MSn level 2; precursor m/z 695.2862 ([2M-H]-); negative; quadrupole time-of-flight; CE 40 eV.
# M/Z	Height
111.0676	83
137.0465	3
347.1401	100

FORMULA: C16H21ClN6O
PRECURSOR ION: C32H41Cl2N12O2-
FRAGMENTS: 347.1401 C16H20ClN6O-, 137.0465 C5H5N4O-, 111.0676 C4H7N4-
SMILES: Cc1n[nH]c(CNC(=O)NCC2CCN(c3ccccc3Cl)C2)n1
NAME: 1-{[1-(2-chlorophenyl)pyrrolidin-3-yl]methyl}-3-[(3-methyl-1H-1,2,4-triazol-5-yl)methyl]urea
